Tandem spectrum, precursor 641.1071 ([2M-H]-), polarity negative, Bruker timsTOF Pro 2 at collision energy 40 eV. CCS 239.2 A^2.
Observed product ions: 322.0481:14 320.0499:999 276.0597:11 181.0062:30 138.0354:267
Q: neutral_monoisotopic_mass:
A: 321.0568
Q: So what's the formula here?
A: C16H13ClFNO3
Q: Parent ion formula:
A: C32H25Cl2F2N2O6-
Q: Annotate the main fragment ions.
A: 320.0499 C16H12ClFNO3-; 181.0062 C9H6ClO2-
Q: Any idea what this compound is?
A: 3-(3-chlorophenyl)-3-[(4-fluorophenyl)formamido]propanoic acid
Q: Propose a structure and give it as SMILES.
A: O=C(NC(CC(=O)O)c1cccc(Cl)c1)c1ccc(F)cc1
